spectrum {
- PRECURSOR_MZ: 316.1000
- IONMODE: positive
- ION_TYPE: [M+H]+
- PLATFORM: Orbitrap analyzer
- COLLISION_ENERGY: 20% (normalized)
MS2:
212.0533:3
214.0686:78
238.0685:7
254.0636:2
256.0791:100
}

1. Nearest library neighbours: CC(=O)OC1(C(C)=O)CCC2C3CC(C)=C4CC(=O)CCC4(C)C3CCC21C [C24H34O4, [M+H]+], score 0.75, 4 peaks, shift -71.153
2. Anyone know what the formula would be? C17H17NO3S
3. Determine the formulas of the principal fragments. 256.0791 C15H14NOS+, 238.0685 C15H12NS+, 214.0686 C13H12NS+
4. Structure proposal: CC(=O)Nc1ccc(Sc2ccccc2COC(C)=O)cc1
